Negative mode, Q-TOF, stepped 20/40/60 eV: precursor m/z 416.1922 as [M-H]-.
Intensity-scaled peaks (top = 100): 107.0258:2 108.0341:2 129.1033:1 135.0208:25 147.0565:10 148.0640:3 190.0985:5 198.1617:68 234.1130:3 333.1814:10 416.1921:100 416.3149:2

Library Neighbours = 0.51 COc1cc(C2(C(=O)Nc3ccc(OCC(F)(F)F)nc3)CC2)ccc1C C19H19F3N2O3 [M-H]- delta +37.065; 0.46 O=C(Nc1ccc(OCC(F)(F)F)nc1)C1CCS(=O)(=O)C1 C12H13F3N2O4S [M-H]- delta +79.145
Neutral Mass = 417.1988
Formula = C18H26F3N5O3
Rdbe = 7
Groups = amide; tertiary amine; urea; pyridine; piperazine; trifluoromethyl
Smiles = CCC(C)NC(=O)CN1CCN(C(=O)Nc2ccc(OCC(F)(F)F)nc2)CC1
